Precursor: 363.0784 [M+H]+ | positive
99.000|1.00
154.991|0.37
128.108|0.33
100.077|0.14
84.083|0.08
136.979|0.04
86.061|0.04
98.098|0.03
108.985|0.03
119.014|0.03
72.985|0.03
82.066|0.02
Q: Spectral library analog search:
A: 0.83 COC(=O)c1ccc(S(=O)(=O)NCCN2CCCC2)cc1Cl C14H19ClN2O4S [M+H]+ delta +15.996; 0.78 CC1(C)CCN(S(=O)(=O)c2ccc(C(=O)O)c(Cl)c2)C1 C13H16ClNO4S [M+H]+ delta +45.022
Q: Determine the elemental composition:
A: C14H19ClN2O5S
Q: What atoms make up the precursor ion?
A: C14H20ClN2O5S+
Q: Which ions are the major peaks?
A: 128.108 C7H14NO+; 100.077 C5H10NO+; 84.083 C5H10N+
Q: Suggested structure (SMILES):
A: C1CN(CC(C)NS(=O)(=O)c2ccc(C(=O)O)c(Cl)c2)CCO1
Q: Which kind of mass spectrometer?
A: Bruker timsTOF Pro 2
Q: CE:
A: 60 eV
Q: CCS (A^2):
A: 182.4
